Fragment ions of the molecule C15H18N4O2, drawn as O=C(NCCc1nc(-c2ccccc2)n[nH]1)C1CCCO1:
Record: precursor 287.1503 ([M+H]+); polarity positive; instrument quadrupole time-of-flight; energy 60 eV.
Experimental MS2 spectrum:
major, >30%: [71.049 [C4H7O+]; 77.039 [C6H5+]; 104.050 [C7H6N+]; 172.087 [C10H10N3+]]
moderate, 5-30%: [92.050 [C6H6N+]; 119.061; 143.073; 160.087 [C9H10N3+]]
CCS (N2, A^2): 168.5
